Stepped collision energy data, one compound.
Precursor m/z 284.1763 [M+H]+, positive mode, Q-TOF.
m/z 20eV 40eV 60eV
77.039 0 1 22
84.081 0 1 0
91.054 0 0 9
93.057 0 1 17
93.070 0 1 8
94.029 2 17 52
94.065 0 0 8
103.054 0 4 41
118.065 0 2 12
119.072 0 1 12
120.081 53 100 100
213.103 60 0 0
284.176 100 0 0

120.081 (C8H10N+) becomes the base peak at high energy, while 284.176 (C17H22N3O+) holds that role at low energy.
1. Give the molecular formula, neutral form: C17H21N3O
2. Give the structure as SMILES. O=C(Nc1ccc(CCN2CCCC2)cc1)c1cc[nH]c1
3. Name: N-{4-[2-(pyrrolidin-1-yl)ethyl]phenyl}-1H-pyrrole-3-carboxamide
